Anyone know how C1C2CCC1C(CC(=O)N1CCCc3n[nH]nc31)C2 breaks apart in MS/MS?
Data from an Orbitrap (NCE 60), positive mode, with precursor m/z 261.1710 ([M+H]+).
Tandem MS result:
strong (>30%): 125.0826 67.0543
medium (5-30%): 70.0653 109.1015 80.0496 95.0858 53.0387
weak (<5%): 68.0496 82.0528 55.0543 120.0561 97.0763 81.0701
